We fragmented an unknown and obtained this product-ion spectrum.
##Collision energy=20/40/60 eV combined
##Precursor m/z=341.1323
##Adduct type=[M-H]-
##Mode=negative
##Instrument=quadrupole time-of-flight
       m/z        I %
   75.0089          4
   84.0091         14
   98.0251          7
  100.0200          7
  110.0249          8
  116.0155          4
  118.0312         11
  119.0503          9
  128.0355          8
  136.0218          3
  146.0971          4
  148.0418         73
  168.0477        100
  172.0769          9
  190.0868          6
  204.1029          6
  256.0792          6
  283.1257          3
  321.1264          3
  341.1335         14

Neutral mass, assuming [M-H]-: 341.1323 + 1.0073 = 342.1396 Da.
65 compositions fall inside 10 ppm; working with C16H20F2N2O4 (+1.4 ppm; RDBE 7).
Fragment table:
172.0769 C11H10NO-, loss of C5H9F2NO3
168.0477 C5H8F2NO3-, loss of C11H11NO
148.0418 C5H7FNO3-, loss of C11H12FNO
128.0355 C5H6NO3-, loss of C11H13F2NO
119.0503 C8H7O-, loss of C8H12F2N2O3
118.0312 C4H5FNO2-, loss of C12H14FNO2
110.0249 C5H4NO2-, loss of C11H15F2NO2
100.0200 C4H3FNO-, loss of C12H16FNO3
84.0091 C3H2NO2-, loss of C13H17F2NO2
Formula C16H20F2N2O4 - structure CCN1C(=O)COC(C(=O)NCC(F)(F)CO)C1c1ccccc1.
